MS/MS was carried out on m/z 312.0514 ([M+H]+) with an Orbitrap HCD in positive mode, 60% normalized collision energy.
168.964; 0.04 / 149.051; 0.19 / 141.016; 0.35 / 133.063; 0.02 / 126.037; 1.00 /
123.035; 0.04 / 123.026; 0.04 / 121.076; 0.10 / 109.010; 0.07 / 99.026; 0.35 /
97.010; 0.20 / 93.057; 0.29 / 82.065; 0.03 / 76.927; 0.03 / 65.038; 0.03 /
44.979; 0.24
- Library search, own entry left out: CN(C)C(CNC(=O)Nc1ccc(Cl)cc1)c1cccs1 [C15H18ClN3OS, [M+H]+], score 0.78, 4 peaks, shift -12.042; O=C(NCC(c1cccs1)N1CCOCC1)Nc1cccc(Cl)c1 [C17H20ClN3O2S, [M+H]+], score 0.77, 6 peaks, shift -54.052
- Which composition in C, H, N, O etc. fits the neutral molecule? C14H14FNO2S2
- MS2 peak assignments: 141.016 C7H6FS+, 126.037 C6H8NS+, 99.026 C5H7S+
